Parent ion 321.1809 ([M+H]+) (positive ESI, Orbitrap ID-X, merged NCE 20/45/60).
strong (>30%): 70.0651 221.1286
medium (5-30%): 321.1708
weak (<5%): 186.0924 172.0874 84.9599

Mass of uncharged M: 320.1736
Proposed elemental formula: C17H24N2O4
Fragment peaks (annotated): 221.1286 C12H17N2O2+, 70.0651 C4H8N+
Losses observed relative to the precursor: C5H8O2 (a Boc group, as isobutene + CO2) to 221.1286
Ring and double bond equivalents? 7
Structure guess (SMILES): COc1ccc(NC(=O)C2CCCN2C(=O)OC(C)(C)C)cc1
